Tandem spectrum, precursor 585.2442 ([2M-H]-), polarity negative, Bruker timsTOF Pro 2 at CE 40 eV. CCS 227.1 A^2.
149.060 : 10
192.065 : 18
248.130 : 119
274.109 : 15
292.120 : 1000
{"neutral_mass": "293.1263", "formula": "C15H19NO5", "smiles": "C(C(=O)O)C(C)CNC(=O)c1ccc2c(c1)OCCCO2", "name": "4-[(3,4-dihydro-2H-1,5-benzodioxepin-7-yl)formamido]-3-methylbutanoic acid"}
